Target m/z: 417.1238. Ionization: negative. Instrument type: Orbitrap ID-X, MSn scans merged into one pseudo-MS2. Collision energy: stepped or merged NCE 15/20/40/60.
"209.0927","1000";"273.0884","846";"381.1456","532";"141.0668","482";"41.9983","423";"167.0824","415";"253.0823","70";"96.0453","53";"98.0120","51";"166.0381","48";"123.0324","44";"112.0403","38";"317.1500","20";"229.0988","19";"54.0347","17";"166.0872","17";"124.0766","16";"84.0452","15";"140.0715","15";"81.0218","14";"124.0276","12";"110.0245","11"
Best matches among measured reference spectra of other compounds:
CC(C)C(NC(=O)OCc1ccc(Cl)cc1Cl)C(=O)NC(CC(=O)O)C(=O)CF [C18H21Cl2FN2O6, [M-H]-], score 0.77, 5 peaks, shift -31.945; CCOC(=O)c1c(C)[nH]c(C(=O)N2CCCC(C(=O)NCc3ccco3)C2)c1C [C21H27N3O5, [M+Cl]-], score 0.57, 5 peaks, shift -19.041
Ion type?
[M+Cl]-
Which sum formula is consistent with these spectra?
C18H23FN2O6
Major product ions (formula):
381.1456 C18H22FN2O6-, 273.0884 C14H13N2O4-, 209.0927 C10H13N2O3-, 141.0668 C6H9N2O2-, 41.9983 CNO-
Which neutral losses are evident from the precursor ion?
ClH (hydrogen chloride) to 381.1456
Which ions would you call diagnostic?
41.9983 = cyanate
What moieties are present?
carboxylic acid, amide, ketone, carbamate, benzene ring
Which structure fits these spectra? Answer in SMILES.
CC(C)C(NC(=O)OCc1ccccc1)C(=O)NC(CC(=O)O)C(=O)CF
